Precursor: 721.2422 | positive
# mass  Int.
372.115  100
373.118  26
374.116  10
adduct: [2M+Na]+
formula: C17H20FN3O2S
instrument: Bruker timsTOF Pro 2
collision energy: 20 eV
ccs: 247.4
